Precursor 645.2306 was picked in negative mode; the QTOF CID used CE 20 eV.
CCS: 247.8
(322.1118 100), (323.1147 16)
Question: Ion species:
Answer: [2M-H]-
Question: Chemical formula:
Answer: C16H21NO4S
Question: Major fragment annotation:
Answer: 322.1118 C16H20NO4S-
Question: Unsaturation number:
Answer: 7
